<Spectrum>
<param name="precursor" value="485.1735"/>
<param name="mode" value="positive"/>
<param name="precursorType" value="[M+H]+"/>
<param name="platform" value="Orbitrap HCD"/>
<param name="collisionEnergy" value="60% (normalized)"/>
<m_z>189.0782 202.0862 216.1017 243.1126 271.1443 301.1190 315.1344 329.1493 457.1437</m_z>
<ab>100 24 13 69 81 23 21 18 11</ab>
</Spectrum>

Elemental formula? C25H28N2O6S. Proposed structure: CCOC(=O)C1CCCN(c2c(S(=O)(=O)c3ccccc3)cnc3cc(OC)c(OC)cc23)C1.
